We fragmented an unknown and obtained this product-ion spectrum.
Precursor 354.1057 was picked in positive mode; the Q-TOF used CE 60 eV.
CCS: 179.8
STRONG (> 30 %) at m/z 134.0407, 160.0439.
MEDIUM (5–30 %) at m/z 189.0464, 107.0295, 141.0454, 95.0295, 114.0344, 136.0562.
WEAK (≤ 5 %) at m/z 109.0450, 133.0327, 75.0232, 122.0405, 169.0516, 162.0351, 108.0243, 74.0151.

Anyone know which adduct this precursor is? [M+H]+
Top-ranked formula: C19H13F2N3O2
Give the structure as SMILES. O=C(c1nn(-c2ccc(F)cc2)ccc1=O)N1CCc2cc(F)ccc21
